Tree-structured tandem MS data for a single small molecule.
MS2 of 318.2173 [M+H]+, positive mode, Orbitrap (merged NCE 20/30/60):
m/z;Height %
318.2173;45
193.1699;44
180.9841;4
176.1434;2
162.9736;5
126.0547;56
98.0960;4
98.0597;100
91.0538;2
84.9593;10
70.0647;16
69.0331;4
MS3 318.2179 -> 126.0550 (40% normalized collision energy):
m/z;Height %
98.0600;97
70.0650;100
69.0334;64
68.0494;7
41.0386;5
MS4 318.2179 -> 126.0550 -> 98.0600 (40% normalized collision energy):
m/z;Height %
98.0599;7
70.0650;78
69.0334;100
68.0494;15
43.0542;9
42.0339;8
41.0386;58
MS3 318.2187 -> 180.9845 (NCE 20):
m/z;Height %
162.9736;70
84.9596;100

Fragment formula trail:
C18H28N3O2+ -(C12H20N2)-> C6H8NO2+ -(CO)-> C5H8NO+
Formula	C18H27N3O2
Smiles	C12(CCCCC1)C1CCCCC1=NN2C(=O)CN1CCCC1=O
